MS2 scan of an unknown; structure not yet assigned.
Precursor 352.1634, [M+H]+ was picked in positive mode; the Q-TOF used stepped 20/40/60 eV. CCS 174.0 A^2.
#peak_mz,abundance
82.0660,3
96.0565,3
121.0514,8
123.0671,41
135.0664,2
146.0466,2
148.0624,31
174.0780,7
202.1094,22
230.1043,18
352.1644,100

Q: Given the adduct [M+H]+, what is the neutral mass? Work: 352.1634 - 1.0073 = 351.1561 Da.
Elemental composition C16H17N9O (+1.5 ppm, RDBE 13), picked from 52 formulas within 10 ppm.
MS2 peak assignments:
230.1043 C11H12N5O+, loss of C5H6N4
202.1094 C10H12N5+, loss of C6H6N4O
174.0780 C8H8N5+, loss of C8H10N4O
148.0624 C6H6N5+, loss of C10H12N4O
123.0671 C5H7N4+, loss of C11H11N5O
121.0514 C5H5N4+, loss of C11H13N5O
Fragment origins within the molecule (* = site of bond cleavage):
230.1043 *N1CCC(c2nc(-c3ccn(C)n3)no2)CC1
202.1094 *C1CCN(c2ccc3nncn3n2)CC1
121.0514 *c1ccc2nncn2n1
Answer: C16H17N9O, Cn1ccc(-c2noc(C3CCN(c4ccc5nncn5n4)CC3)n2)n1
